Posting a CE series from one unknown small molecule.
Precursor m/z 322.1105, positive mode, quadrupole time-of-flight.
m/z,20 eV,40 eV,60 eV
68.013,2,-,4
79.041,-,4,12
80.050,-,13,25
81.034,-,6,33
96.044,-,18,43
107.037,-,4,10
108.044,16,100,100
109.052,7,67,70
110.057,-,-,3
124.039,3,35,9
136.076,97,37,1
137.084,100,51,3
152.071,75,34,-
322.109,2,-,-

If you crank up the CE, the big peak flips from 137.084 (C8H11NO+) to 108.044 (C6H6NO+).
Ion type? [M+H]+
Assign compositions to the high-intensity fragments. 137.084 C8H11NO+; 136.076 C8H10NO+; 109.052 C6H7NO+; 108.044 C6H6NO+; 107.037 C6H5NO+; 80.050 C5H6N+; 79.041 C5H5N+
Which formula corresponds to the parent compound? C16H19NO4S
What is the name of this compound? N-(4-ethoxyphenyl)-2-methoxy-5-methylbenzene-1-sulfonamide
What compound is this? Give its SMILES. CCOc1ccc(NS(=O)(=O)c2cc(C)ccc2OC)cc1
